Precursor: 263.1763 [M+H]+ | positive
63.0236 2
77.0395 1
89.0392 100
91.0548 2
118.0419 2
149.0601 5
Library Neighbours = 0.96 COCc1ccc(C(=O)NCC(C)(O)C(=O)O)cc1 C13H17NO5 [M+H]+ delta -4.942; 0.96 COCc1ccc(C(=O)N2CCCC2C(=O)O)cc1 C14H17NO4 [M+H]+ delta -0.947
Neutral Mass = 262.1681
Formula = C15H22N2O2
Fragments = 149.0601 C9H9O2+, 89.0392 C7H5+
Rdbe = 6
Groups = amide; methoxy; tertiary amine; benzene ring
Smiles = COCc1ccc(C(=O)N2CCCN(C)CC2)cc1
Instrument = Bruker timsTOF Pro 2
Collision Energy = 60 eV
